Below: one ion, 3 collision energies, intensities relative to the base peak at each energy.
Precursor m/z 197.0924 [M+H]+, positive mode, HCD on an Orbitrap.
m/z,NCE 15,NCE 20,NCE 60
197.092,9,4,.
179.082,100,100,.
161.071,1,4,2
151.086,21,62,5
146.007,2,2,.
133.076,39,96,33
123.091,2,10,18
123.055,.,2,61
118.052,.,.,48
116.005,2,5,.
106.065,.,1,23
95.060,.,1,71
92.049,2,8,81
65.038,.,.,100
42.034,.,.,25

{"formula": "C9H12N2O3", "smiles": "O=C(O)c1cn(C)nc1C1CCOC1"}
